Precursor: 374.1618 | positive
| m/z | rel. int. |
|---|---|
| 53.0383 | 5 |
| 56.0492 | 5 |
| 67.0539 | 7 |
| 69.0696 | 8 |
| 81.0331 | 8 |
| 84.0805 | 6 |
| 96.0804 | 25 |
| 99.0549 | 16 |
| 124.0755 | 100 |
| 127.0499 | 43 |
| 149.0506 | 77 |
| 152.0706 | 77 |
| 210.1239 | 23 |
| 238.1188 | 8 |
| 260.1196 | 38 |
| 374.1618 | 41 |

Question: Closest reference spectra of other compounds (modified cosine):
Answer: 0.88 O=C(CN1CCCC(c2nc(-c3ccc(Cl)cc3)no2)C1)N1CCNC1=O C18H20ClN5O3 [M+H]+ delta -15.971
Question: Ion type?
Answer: [M+H]+
Question: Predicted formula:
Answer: C18H20FN5O3
Question: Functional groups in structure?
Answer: amide, imide, tertiary amine, urea, benzene ring, piperidine, aryl fluoride
Question: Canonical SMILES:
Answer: O=C(CN1CCCC(c2nc(-c3ccc(F)cc3)no2)C1)N1CCNC1=O
Question: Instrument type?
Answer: Orbitrap ID-X
Question: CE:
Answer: stepped or merged NCE 20/30/60
